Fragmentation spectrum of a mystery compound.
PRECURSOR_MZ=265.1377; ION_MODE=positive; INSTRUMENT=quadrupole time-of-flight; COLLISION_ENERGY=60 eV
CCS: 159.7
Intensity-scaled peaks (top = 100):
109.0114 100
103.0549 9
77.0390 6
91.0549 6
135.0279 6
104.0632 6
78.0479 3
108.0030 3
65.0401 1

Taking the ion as [M+H]+, the neutral mass is 265.1377 - 1.0073 = 264.1304 Da.
Of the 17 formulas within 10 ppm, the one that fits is C14H20N2OS (+3.0 ppm, RDBE 6).
Assigned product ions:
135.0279 C8H7S+, loss of C6H14N2O
109.0114 C6H5S+, loss of C8H16N2O
91.0549 C7H7+, loss of C7H14N2OS
77.0390 C6H5+, loss of C8H16N2OS; phenyl
Here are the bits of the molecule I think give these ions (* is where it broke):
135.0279 *CCSc1ccccc1
109.0114 *Sc1ccccc1
77.0390 *c1ccccc1
All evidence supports C14H20N2OS with the connectivity NC(=O)C1CCN(CCSc2ccccc2)CC1.
